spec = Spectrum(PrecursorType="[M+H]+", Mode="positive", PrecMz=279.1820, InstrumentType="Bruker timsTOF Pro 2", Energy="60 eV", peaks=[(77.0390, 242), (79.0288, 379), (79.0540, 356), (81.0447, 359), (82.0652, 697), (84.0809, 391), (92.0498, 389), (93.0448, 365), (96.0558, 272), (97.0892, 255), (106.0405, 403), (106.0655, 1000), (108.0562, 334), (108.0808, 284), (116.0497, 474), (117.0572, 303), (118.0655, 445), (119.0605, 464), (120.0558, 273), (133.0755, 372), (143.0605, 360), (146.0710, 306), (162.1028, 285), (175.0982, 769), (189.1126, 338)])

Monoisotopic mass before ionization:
278.1743
What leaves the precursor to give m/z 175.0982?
C5H12O2
Formula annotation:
C14H22N4O2
Elucidated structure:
CCOC(=O)c1nccc(N2CCC(C)(N(C)C)C2)n1
